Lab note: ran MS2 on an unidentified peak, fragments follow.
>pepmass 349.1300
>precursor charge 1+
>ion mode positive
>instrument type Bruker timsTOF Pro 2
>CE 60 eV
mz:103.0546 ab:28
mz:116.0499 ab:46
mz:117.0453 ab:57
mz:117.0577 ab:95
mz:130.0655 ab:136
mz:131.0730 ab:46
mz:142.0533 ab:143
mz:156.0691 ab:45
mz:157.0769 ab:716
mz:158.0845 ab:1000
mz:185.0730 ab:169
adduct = [M+H]+
formula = C19H16N4O3
smiles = Cc1nc2ccc(C(=O)N3CCc4ccc([N+](=O)[O-])cc43)cc2nc1C
